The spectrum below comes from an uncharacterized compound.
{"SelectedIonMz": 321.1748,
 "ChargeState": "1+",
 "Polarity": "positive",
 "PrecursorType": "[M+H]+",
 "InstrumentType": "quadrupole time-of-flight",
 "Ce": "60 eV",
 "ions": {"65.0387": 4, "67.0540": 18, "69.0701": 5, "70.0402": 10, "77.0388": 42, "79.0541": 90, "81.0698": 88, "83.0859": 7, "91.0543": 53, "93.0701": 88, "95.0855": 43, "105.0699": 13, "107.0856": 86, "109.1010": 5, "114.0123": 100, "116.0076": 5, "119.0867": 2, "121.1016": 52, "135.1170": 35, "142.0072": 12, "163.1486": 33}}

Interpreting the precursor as [M+H]+ gives M = 321.1748 - 1.0073, i.e. 320.1675 Da.
For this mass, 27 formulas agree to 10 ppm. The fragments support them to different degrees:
C16H24N4OS +1.4 ppm, 99%
C13H25FN4O2S -2.2 ppm, 99%
C13H22F2N4O3 +4.8 ppm, 98%
C9H21FN10S +6.2 ppm, 93%
C16H21FN4O2 +8.3 ppm, 85%
Parsimony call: C16H24N4OS (+1.4 ppm, RDBE 7) beats C13H25FN4O2S, which covers the fragments equally but needs more heteroatom kinds.
Annotated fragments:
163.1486 C12H19+, loss of C4H6N4OS
135.1170 C10H15+, loss of C6H10N4OS
121.1016 C9H13+, loss of C7H12N4OS
114.0123 C3H4N3S+, loss of C13H21NO
107.0856 C8H11+, loss of C8H14N4OS
95.0855 C7H11+, loss of C9H14N4OS
93.0701 C7H9+, loss of C9H16N4OS
81.0698 C6H9+, loss of C10H16N4OS
79.0541 C6H7+, loss of C10H18N4OS
Product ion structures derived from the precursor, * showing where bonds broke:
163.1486 *C(C)C12CC3CC(CC(C3)C1)C2
135.1170 *C12CC3CC(CC(C3)C1)C2
114.0123 *CSc1nnc[nH]1
Answer: N-[1-(adamantan-1-yl)ethyl]-2-(4H-1,2,4-triazol-3-ylsulfanyl)acetamide; C16H24N4OS; CC(NC(=O)CSc1nnc[nH]1)C12CC3CC(CC(C3)C1)C2
